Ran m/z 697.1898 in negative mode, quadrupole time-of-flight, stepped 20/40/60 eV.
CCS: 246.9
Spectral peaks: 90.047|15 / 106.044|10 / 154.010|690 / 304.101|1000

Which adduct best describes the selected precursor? [2M-H]-
Neutral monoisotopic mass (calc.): 349.0984
What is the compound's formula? C17H19NO5S
What's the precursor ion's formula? C34H37N2O10S2-
Translate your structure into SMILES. CCN(c1cccc(OC)c1)S(=O)(=O)c1ccc(CC(=O)O)cc1
